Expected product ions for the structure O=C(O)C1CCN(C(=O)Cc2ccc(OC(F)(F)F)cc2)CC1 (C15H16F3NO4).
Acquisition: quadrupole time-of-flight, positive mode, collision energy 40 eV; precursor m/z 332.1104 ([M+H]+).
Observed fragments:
84.0814 15
94.0657 4
109.0451 5
112.0762 36
130.0867 23
175.0370 100
